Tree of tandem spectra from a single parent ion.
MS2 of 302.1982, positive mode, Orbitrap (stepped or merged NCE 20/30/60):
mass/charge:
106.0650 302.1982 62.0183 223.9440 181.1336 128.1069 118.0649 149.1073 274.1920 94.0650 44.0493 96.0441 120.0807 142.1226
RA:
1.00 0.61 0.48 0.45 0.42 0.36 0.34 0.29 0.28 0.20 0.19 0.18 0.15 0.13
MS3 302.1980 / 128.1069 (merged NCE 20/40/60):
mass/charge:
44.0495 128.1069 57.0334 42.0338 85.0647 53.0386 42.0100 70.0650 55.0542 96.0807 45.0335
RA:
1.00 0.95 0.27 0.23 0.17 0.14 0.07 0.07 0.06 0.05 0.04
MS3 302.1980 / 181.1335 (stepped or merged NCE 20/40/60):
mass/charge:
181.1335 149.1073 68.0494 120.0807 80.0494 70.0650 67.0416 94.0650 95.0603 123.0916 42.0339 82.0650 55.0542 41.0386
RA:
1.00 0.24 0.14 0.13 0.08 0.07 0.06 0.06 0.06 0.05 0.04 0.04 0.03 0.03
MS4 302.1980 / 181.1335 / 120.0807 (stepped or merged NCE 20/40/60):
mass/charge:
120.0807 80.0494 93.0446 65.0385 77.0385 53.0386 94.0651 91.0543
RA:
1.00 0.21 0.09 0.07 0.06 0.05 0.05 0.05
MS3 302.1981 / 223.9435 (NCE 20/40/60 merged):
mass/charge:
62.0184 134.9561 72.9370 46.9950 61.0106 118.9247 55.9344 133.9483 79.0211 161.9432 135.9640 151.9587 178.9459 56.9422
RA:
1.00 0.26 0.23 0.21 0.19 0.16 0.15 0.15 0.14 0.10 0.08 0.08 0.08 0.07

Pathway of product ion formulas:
C16H24N5O+, minus C9H10N4 gives C7H14NO+
- How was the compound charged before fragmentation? [M+H]+
- Candidate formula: C16H23N5O
- Connectivity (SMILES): COC1CCN(Cc2cn(CCc3ccccn3)nn2)CC1
